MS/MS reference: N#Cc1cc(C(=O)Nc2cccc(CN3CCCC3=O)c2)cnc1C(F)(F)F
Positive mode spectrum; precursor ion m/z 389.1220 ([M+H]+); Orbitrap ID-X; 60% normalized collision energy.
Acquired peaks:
199.0114 <1.00>[C8H2F3N2O+] 79.0541 <0.83>[C6H7+] 95.0490 <0.40> 256.0680 <0.33>[C14H8F2N3+] 189.0270 <0.31>[C7H4F3N2O+] 107.0490 <0.30> 70.0650 <0.29>[C4H8N+] 98.0600 <0.20>[C5H8NO+]
